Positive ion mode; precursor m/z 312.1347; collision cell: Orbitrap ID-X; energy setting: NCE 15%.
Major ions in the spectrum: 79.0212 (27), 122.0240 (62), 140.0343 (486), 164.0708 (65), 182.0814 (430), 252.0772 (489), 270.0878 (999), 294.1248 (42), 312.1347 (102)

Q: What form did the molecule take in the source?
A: [M+H]+
Q: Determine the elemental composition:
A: C17H17N3O3
Q: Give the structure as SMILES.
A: C1C(=O)Nc2ccc(NC(=O)c3cccnc3OC(C)C)cc21
